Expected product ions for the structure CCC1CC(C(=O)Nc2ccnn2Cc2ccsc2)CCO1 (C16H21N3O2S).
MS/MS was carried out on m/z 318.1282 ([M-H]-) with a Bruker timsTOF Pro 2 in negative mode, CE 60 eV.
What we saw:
176.028 (2), 111.013 (2), 108.021 (100), 94.041 (7), 92.025 (2), 82.996 (4), 82.041 (37), 81.034 (17)
